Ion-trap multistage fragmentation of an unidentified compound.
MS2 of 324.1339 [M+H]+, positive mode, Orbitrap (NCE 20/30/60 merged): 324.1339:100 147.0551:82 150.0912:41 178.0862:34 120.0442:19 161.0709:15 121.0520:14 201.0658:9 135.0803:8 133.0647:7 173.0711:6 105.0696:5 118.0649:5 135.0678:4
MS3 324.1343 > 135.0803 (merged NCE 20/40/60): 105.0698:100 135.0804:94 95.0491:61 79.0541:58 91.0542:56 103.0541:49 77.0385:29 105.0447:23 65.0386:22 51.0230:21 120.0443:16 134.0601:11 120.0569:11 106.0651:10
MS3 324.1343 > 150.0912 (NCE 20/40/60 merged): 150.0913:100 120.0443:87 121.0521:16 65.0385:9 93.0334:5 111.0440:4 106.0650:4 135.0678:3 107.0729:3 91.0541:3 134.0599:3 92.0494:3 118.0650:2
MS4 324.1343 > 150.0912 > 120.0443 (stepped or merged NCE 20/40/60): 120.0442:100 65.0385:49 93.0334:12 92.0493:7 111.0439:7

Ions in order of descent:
C18H18N3O3+ -(C9H6N2O2)-> C9H12NO+ -(C2H6)-> C7H6NO+
Q: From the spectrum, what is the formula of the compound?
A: C18H17N3O3
Q: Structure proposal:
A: COc1ccccc1NC(=O)C(C)n1cnc2ccccc2c1=O
